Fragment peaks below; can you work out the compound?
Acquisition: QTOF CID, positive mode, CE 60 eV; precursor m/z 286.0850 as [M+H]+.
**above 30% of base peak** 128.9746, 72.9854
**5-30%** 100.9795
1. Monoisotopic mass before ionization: 285.0768
2. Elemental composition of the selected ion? C13H17ClNO4+
3. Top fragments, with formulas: 128.9746 C5H2ClO2+; 100.9795 C4H2ClO+; 72.9854 C3H2Cl+
4. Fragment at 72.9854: C3H2Cl+
5. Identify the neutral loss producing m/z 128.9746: C8H15NO2
6. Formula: C13H16ClNO4
7. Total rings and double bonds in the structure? 6
8. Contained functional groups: carboxylic acid, amide, piperidine, furan, aryl chloride
9. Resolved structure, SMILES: O=C(O)CCC1CCCCN1C(=O)c1ccc(Cl)o1
